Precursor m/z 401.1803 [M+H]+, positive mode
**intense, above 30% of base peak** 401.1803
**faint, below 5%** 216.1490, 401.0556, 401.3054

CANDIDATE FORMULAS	C14H33N4O3PS2 (-0.4 ppm), C21H25FN4OS (-0.7 ppm), C10H25ClF4N8O2 (+1.3 ppm), C18H23F3N4O3 (+2.0 ppm), C15H27ClF6N2O (+3.5 ppm); 57 CHNOPSFCl formulas within 5 ppm
FORMULA	C21H25FN4OS
INSTRUMENT	Orbitrap ID-X
COLLISION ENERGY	20% (normalized)
